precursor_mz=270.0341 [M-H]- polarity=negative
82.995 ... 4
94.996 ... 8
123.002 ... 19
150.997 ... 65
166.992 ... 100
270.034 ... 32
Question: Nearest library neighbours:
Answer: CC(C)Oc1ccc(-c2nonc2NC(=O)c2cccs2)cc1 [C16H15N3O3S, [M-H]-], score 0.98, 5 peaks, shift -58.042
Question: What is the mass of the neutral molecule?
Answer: 271.0415
Question: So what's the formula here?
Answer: C13H9N3O2S
Question: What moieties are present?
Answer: amide; benzene ring; thiophene
Question: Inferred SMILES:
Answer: O=C(Nc1nonc1-c1ccccc1)c1cccs1
Question: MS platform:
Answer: Bruker timsTOF Pro 2
Question: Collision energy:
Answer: 20 eV
Question: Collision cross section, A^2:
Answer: 168.1
